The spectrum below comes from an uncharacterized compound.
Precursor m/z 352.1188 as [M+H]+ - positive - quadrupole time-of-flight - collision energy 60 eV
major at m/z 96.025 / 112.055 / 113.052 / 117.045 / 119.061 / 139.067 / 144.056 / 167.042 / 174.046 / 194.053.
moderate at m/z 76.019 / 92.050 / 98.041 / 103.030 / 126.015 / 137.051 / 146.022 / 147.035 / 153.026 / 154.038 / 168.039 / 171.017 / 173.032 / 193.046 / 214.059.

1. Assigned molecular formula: C16H13F4N5
2. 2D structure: N#Cc1ccc(C(F)(F)F)nc1N1CCN(c2ncccc2F)CC1
